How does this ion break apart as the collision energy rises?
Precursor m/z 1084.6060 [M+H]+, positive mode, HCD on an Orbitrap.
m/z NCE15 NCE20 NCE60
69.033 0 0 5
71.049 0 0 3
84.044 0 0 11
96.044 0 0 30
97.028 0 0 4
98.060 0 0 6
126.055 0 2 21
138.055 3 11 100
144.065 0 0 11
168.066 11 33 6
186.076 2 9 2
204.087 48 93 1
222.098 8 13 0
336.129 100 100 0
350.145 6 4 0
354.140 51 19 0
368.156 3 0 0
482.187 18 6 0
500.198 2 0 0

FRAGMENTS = 482.187 C19H32NO13+; 204.087 C8H14NO5+; 96.044 C5H6NO+; 84.044 C4H6NO+
FORMULA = C55H89NO20
CLASS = Prenol lipids / Terpene glycosides
SMILES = CC(=O)NC1C(OC2CCC3(C)C(CCC4(C)C3CC=C3C5CC(C)(C)CCC5(C(=O)OC5OCC(O)C(O)C5O)CCC34C)C2(C)C)OC(COC2OC(C)C(O)C(OC3OC(C)C(O)C(O)C3O)C2O)C(O)C1O
